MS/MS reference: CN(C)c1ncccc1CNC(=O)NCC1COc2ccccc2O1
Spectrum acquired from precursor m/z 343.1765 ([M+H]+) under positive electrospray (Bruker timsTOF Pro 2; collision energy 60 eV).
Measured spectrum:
65.039 7 = C5H5+
78.034 3 = C5H4N+
79.042 3 = C5H5N+
80.050 5 = C5H6N+
91.055 2 = C7H7+
92.050 100 = C6H6N+
94.066 7 = C6H8N+
106.066 2 = C7H8N+
108.069 8 = C6H8N2+
108.081 4 = C7H10N+
117.058 3 = C8H7N+
118.066 4 = C8H8N+
119.061 4 = C7H7N2+
120.068 3 = C7H8N2+
121.077 7 = C7H9N2+
123.092 24 = C7H11N2+
135.092 41 = C8H11N2+
Ion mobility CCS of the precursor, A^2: 178.6
